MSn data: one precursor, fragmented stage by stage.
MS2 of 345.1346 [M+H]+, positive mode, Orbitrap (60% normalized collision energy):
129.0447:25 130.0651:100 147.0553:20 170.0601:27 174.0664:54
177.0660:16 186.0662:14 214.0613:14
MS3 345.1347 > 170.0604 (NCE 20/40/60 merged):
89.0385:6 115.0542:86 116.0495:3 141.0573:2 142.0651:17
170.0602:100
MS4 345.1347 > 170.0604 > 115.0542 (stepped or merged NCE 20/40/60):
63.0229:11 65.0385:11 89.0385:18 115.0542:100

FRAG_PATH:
C20H17N4O2+ -(C9H9N3O)-> C11H8NO+ -(C2HNO)-> C9H7+
1. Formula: C20H16N4O2
2. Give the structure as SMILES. O=C1NCc2nc3ccccc3c(=O)n2C1Cc1c[nH]c2ccccc12
3. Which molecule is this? Glyantrypine
